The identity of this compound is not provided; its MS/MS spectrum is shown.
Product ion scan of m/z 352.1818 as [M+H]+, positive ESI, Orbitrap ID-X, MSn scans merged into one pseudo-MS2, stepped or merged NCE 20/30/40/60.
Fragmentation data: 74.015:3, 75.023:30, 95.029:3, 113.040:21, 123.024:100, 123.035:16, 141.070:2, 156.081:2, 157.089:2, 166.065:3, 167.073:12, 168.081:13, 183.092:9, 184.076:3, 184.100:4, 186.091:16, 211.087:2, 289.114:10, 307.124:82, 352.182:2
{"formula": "C21H22FN3O", "smiles": "CN(C)C1CCc2[nH]c3ccc(NC(=O)c4ccc(F)cc4)cc3c2C1"}
